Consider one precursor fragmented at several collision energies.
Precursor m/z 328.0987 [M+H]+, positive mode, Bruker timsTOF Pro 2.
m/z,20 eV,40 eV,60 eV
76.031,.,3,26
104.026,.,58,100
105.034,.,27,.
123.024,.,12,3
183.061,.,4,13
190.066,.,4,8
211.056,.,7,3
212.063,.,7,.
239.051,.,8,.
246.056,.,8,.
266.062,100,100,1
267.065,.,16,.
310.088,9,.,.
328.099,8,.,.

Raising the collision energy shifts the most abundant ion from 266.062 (C16H9FNO2+) to 104.026 (C7H4O+).
Annotate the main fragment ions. 266.062 C16H9FNO2+, 105.034 C7H5O+, 104.026 C7H4O+, 76.031 C6H4+
Give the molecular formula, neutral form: C18H14FNO4
Proposed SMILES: O=C(OCCO)c1ccccc1-c1ncc(-c2ccccc2F)o1
Q: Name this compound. 2-hydroxyethyl 2-[5-(2-fluorophenyl)-1,3-oxazol-2-yl]benzoate
